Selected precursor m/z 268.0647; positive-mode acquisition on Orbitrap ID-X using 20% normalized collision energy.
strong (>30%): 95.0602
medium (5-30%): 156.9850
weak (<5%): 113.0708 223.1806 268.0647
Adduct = [M+H]+
Candidate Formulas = C12H11ClFN3O (-0.2 ppm), C9H14FNO5S (-0.9 ppm), C8H12F2N3O3P (-3.8 ppm); 13 CHNOPSFCl formulas within 5 ppm
Formula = C12H11ClFN3O
Fragments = 156.9850 C7H3ClFO+, 95.0602 C5H7N2+
Smiles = Cn1ccc(CNC(=O)c2ccc(F)cc2Cl)n1
